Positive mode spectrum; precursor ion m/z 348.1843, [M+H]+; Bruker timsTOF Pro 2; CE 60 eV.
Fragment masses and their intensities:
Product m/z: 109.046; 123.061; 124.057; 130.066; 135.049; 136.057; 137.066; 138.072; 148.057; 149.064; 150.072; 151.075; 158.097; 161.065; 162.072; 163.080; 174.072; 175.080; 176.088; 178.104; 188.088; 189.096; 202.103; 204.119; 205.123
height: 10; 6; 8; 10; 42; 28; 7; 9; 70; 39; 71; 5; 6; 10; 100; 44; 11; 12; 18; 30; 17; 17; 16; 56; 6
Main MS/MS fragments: 162.072 C10H9FN+; 150.072 C9H9FN+; 148.057 C9H7FN+
Seeing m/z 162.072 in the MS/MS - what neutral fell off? C7H14N4O2
Chemical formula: C17H22FN5O2
Q: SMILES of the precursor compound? c1(C(C)NC(=O)Nc2cn[nH]c2)cc(F)ccc1N1CCC(O)CC1
Name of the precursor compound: 1-{1-[5-fluoro-2-(4-hydroxypiperidin-1-yl)phenyl]ethyl}-3-(1H-pyrazol-4-yl)urea
